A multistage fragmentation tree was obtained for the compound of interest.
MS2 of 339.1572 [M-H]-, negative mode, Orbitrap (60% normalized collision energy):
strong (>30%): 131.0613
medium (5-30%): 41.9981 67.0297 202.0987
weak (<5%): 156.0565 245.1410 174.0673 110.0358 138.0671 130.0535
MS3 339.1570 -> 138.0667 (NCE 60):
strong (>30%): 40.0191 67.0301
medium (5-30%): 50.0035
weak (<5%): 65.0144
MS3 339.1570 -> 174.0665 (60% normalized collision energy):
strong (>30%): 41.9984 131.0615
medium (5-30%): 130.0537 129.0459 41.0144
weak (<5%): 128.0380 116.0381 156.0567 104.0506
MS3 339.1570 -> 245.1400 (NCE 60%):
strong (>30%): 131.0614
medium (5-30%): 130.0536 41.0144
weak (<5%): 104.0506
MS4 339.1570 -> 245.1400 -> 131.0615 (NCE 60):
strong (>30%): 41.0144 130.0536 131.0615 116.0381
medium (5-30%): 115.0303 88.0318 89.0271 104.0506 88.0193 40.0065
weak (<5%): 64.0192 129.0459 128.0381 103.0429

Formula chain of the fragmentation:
C17H19N6O2- -(C11H11N3O)-> C6H8N3O-
C17H19N6O2- -(C8H11N3O)-> C9H8N3O-
C17H19N6O2- -(C4H2N2O)-> C13H17N4O- -(C5H10N2O)-> C8H7N2-
1. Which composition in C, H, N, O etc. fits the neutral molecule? C17H20N6O2
2. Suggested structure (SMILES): CCN(CCNC(=O)c1ccn[nH]1)C(=O)c1cc(C)cc2cn[nH]c12
